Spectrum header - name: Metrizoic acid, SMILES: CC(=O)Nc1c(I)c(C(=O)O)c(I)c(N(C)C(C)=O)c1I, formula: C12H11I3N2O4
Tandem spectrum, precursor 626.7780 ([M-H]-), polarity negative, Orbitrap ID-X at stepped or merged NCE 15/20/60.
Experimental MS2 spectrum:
(540.7763 6) = C9H8I3N2O-
(454.8740 9) = C11H9I2N2O2-
(412.8632 4)
(126.9046 100) = I-
